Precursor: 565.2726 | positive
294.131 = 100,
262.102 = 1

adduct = [2M+Na]+
formula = C13H21NO5
fragments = 294.131 C13H21NNaO5+
groups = carboxylic acid; amide; methoxy; pyrrolidine
smiles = C(=O)(CC1(OC)CCC1)N1CCC(OC)(C(=O)O)C1
instrument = Bruker timsTOF Pro 2
collision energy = 40 eV
ccs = 227.6
